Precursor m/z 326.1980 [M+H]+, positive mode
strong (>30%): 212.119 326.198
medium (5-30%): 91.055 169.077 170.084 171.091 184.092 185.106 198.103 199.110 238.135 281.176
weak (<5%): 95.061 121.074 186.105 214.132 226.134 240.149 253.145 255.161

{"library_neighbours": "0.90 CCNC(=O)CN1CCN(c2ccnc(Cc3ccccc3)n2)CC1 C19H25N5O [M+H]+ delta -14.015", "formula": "C18H23N5O", "smiles": "CC(C(N)=O)N1CCN(c2ccnc(Cc3ccccc3)n2)CC1", "instrument": "Bruker timsTOF Pro 2", "collision_energy": "stepped 20/40/60 eV", "ccs": "185.6"}
